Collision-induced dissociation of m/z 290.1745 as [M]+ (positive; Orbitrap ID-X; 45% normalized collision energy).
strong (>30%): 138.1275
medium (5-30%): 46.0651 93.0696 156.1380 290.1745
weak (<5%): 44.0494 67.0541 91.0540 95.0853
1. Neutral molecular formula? C17H24NO3+
2. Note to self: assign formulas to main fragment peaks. 156.1380 C9H18NO+, 138.1275 C9H16N+, 95.0853 C7H11+, 93.0696 C7H9+, 46.0651 C2H8N+
3. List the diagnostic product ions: 91.0540 = benzyl/tropylium
4. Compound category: Alkaloids and derivatives > Tropane alkaloids
5. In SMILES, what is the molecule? C[N+]1(C)C2CCC1CC(OC(=O)C(O)c1ccccc1)C2
6. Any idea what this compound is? Methylhomatropine
